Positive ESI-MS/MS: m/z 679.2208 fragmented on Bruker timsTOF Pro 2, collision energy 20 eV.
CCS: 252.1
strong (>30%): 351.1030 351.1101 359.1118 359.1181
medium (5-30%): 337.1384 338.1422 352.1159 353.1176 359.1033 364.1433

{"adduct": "[2M+Na]+", "formula": "C14H15F3N4O2"}
